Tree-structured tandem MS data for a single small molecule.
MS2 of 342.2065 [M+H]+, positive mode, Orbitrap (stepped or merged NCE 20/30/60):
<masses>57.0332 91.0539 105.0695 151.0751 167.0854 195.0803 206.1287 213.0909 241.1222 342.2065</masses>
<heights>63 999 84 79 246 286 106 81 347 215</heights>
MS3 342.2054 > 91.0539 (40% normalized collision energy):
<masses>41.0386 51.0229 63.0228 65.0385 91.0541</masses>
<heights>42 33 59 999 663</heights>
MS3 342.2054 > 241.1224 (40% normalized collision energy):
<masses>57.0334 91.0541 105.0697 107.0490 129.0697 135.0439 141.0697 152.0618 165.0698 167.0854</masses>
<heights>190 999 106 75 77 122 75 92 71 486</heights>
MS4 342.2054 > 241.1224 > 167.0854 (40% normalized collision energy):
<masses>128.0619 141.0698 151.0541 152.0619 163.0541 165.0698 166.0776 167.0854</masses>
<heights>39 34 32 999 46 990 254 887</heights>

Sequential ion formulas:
C21H28NO3+ -(C14H21NO3)-> C7H7+
C21H28NO3+ -(C5H11NO)-> C16H17O2+ -(C3H6O2)-> C13H11+
Question: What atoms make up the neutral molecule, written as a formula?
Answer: C21H27NO3
Question: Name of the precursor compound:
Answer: 1-[2-(benzyloxy)-3-ethoxyphenyl]-N-(tetrahydrofuran-2-ylmethyl)methanamine
Question: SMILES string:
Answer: CCOc1cccc(CNCC2CCCO2)c1OCc1ccccc1
